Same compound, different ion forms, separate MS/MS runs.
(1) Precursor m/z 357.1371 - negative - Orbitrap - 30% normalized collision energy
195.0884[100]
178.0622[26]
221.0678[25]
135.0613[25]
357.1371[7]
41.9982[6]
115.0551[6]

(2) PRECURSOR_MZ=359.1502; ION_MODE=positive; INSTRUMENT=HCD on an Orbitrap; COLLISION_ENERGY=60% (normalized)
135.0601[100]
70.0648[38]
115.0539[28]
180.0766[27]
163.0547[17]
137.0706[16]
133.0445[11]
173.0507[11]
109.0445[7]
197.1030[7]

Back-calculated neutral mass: 358.1444 from 357.1371 as [M-H]-, 358.1429 from 359.1502 as [M+H]+.
Formula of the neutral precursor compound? C18H19FN4O3
Key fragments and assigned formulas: from the [M-H]- precursor, 221.0678 C9H9N4O3-, 195.0884 C8H11N4O2-, 178.0622 C8H8N3O2-, 135.0613 C9H8F-, 41.9982 CNO-
Deduced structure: O=C(CC=Cc1ccccc1F)NC1CCN(c2cc(=O)[nH]c(=O)[nH]2)C1
